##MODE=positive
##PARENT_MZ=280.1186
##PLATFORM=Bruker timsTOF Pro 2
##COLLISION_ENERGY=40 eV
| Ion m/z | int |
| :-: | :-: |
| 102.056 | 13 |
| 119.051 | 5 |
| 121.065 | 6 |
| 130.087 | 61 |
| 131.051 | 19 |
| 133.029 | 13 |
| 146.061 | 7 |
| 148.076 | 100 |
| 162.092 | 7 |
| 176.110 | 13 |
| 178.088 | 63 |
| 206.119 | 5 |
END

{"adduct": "[M+H]+", "formula": "C14H17NO5", "smiles": "CCOCC(=O)N1CCOc2ccccc2C1C(=O)O"}
